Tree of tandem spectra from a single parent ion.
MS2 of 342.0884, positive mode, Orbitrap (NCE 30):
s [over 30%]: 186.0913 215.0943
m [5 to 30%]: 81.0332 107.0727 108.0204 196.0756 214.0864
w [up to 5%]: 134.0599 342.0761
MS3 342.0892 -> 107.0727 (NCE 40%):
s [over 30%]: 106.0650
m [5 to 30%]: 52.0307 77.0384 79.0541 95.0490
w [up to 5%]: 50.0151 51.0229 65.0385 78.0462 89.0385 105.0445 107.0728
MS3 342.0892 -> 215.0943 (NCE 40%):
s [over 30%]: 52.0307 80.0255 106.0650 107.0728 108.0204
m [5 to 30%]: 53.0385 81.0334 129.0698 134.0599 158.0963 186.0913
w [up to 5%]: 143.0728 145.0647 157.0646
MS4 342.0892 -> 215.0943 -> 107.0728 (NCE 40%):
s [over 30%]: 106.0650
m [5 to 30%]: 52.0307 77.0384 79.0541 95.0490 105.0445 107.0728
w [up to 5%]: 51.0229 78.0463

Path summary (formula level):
C19H17ClNO3+ -(C12H8ClO3)-> C7H9N+
C19H17ClNO3+ -(C6H4ClO)-> C13H13NO2+ -(C6H4O2)-> C7H9N+
{"adduct": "[M+H]+", "formula": "C19H16ClNO3", "smiles": "c1(OCc2ccc(C(=O)N(C)c3ccccc3)o2)ccccc1Cl"}
